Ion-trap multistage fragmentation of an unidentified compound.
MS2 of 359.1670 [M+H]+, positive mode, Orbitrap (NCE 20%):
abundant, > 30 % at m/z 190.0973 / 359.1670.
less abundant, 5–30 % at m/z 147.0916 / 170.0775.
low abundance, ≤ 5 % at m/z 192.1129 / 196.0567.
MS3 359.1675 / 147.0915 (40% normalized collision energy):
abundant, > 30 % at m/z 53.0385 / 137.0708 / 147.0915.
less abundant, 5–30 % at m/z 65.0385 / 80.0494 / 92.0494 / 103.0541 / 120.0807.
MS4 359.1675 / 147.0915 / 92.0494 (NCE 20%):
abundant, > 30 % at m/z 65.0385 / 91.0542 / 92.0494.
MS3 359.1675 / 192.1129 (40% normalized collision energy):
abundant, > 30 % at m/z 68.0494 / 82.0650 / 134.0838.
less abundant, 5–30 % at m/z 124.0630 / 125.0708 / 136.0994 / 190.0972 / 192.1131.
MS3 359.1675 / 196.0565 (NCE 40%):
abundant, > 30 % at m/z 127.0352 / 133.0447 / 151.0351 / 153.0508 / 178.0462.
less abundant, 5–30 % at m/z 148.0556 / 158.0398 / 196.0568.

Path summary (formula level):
C19H21F2N4O+, minus C10H10F2N2O gives C9H11N2+, minus C3H5N gives C6H6N+
C19H21F2N4O+, minus C9H7F2N gives C10H14N3O+
C19H21F2N4O+, minus C9H13N3 gives C10H8F2NO+
1. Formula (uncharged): C19H20F2N4O
2. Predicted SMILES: O=C(NCCc1cnc(C2CC2)nc1)N1CCc2c(F)ccc(F)c2C1
